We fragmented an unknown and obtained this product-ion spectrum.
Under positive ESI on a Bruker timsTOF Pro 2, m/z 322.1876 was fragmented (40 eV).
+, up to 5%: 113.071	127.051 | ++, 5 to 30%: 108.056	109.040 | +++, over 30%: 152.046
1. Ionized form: [M+H]+
2. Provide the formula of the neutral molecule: C15H23N5O3
3. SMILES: COc1nccc(NC(=O)N2CCN(C(=O)C(C)(C)C)CC2)n1
